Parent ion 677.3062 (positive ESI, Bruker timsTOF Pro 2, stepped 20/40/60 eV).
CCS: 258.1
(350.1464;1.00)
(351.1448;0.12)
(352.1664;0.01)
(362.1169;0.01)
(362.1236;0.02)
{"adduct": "[2M+Na]+", "formula": "C18H21N3O3", "precursor_ion": "C36H42N6NaO6+"}
